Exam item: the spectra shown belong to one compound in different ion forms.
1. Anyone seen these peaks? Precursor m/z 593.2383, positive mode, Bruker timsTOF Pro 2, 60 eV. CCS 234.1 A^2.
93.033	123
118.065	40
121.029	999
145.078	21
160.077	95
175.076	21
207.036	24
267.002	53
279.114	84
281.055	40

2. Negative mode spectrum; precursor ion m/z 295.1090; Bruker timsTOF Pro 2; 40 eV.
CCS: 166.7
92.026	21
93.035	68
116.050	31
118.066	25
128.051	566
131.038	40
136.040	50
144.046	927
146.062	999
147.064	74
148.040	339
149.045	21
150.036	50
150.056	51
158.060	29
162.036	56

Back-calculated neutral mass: 296.1155 from 593.2383 as [2M+H]+, 296.1163 from 295.1090 as [M-H]-.
FORMULA	C17H16N2O3
FRAGMENTS	from the [M-H]- precursor, 148.040 C8H6NO2-, 146.062 C9H8NO-, 144.046 C9H6NO-, 128.051 C9H6N-, 93.035 C6H5O-
SMILES	O=C1CC(CNC(=O)c2cccc(O)c2)c2ccccc2N1
NAME	3-hydroxy-N-[(2-oxo-1,2,3,4-tetrahydroquinolin-4-yl)methyl]benzamide
